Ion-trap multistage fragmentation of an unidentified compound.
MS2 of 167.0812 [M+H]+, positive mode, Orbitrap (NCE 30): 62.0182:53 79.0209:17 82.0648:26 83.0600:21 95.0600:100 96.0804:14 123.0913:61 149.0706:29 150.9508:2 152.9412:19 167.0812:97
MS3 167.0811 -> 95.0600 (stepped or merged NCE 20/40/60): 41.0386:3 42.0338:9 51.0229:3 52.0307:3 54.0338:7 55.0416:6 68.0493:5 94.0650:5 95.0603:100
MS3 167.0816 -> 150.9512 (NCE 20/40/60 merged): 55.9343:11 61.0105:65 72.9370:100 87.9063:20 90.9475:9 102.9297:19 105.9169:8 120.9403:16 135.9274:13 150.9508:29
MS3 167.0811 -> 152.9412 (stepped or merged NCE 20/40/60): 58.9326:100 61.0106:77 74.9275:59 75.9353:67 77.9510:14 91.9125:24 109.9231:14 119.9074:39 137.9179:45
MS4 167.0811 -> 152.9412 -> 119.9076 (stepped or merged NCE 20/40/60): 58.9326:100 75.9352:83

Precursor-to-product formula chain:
C8H11N2O2+ -(C3H4O2)-> C5H7N2+
Question: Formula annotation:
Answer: C8H10N2O2
Question: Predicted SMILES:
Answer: O=C(O)c1cnn(C)c1C1CC1
